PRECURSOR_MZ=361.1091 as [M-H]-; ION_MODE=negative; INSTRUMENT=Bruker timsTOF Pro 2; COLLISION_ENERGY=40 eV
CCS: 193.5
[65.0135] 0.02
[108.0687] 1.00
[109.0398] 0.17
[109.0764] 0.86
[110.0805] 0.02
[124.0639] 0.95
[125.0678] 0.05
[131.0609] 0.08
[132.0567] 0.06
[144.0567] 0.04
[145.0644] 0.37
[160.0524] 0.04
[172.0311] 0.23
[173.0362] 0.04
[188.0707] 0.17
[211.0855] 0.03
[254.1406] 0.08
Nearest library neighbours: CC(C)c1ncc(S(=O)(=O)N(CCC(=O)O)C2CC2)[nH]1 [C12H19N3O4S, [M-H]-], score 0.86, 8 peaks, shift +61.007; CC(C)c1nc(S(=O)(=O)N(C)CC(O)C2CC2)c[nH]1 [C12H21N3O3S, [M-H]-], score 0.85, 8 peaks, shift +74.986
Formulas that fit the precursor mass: C15H18N6O3S (+0.7 ppm), C9H21Cl2FN8O2 (+4.2 ppm), C13H20F5N2O2P (-5.2 ppm), C12H24FO9P (+6.0 ppm); 116 CHNOPSFCl formulas within 10 ppm
Give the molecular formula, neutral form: C15H18N6O3S
What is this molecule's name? N-[2-methyl-3-(5-oxo-4,5-dihydro-1H-1,2,4-triazol-4-yl)phenyl]-2-(propan-2-yl)-1H-imidazole-4-sulfonamide
Structure, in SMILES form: Cc1c(NS(=O)(=O)c2c[nH]c(C(C)C)n2)cccc1-n1cn[nH]c1=O
